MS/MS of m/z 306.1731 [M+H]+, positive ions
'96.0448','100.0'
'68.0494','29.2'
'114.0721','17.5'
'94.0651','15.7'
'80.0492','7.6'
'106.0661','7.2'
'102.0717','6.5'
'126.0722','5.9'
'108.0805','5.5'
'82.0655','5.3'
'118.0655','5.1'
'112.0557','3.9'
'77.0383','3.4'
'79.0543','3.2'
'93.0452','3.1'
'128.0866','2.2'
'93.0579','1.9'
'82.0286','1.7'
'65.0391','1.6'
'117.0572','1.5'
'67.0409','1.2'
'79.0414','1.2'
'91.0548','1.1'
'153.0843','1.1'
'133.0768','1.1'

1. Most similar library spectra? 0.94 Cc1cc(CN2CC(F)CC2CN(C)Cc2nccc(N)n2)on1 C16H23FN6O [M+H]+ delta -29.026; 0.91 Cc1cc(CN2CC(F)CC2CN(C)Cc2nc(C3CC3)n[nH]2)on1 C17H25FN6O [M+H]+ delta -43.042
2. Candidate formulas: C15H20FN5O (+2.1 ppm), C9H22F3N5O3 (-5.4 ppm), C10H23N7O2S (+8.0 ppm); 16 CHNOPSFCl formulas within 10 ppm
3. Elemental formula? C15H20FN5O
4. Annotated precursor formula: C15H21FN5O+
5. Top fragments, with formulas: 114.0721 C6H9FN+, 96.0448 C5H6NO+, 68.0494 C4H6N+
6. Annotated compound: {[(2S,4S)-4-fluoro-1-[(3-methyl-1,2-oxazol-5-yl)methyl]pyrrolidin-2-yl]methyl}[(pyrimidin-5-yl)methyl]amine
7. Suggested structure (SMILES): Cc1cc(CN2CC(F)CC2CNCc2cncnc2)on1
8. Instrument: Bruker timsTOF Pro 2
9. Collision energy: 60 eV
10. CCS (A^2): 169.0
